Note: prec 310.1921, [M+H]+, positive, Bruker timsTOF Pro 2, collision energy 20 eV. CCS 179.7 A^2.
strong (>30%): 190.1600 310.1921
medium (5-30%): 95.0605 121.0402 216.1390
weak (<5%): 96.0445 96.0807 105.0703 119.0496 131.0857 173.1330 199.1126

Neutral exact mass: 309.1841
Proposed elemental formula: C19H23N3O
Elucidated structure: Cc1cccc(C2CCCCCN2C(=O)Nc2ccncc2)c1
